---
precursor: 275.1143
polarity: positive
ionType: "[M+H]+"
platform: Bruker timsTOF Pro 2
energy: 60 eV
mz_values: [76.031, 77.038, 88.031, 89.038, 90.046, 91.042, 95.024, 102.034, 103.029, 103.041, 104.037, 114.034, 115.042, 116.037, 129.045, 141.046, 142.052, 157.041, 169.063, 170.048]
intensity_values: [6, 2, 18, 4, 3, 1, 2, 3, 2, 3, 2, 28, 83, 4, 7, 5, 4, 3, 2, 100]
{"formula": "C13H14N4O3", "smiles": "CC(C)NC(=O)c1ccn(-c2ccc([N+](=O)[O-])cc2)n1"}
